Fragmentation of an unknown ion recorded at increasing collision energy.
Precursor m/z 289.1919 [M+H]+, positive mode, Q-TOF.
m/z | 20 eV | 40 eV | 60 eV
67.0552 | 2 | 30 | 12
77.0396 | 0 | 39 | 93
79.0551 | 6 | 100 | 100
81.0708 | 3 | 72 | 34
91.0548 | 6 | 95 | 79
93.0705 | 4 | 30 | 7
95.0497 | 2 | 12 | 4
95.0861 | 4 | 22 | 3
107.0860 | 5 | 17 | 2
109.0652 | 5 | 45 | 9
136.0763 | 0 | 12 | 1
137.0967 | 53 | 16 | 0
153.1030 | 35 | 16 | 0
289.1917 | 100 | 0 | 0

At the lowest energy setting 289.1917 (C17H25N2O2+) is the base peak; at the highest, 79.0551 (C6H7+) is.
{"fragments": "153.1030 C8H13N2O+; 137.0967 C9H13O+; 136.0763 C8H10NO+; 109.0652 C7H9O+; 107.0860 C8H11+; 95.0861 C7H11+; 95.0497 C6H7O+; 93.0705 C7H9+", "formula": "C17H24N2O2", "smiles": "C1CCc2c(CNC3C4CCOC4C34CCC4)noc2C1"}
